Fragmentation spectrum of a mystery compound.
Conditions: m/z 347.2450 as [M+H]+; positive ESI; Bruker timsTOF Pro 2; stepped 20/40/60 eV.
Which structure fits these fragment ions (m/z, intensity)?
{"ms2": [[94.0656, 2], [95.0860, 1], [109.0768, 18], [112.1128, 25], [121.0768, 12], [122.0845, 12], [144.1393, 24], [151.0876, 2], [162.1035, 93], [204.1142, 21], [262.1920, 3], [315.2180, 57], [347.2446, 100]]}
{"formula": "C19H30N4O2", "smiles": "COCC1CCCCN(C(=O)CCc2c(C)nn(CCC#N)c2C)C1"}
